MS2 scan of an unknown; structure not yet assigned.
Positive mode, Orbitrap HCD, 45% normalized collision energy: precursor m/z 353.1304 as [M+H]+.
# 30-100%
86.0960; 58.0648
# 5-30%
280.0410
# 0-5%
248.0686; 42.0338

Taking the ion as [M+H]+, the neutral mass is 353.1304 - 1.0073 = 352.1231 Da.
Mass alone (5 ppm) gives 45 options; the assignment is C18H19F3N2S, error +2.9 ppm, RDBE 9.
How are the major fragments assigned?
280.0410 C14H9F3NS+, loss of C4H11N
86.0960 C5H12N+, loss of C13H8F3NS
58.0648 C3H8N+, loss of C15H12F3NS; dimethyliminium
Putative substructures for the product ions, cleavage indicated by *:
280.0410 *CN1c2ccccc2Sc2ccc(C(F)(F)F)cc21
86.0960 *CCCN(C)C
58.0648 *CN(C)C
Compound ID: triflupromazine; molecular formula C18H19F3N2S; SMILES CN(C)CCCN1c2ccccc2Sc2ccc(C(F)(F)F)cc21
